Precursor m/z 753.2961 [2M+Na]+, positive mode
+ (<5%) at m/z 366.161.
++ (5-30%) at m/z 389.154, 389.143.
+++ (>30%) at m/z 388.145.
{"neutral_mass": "365.1540", "formula": "C21H20FN3O2", "instrument": "Bruker timsTOF Pro 2", "collision_energy": "20 eV", "ccs": "275.5"}
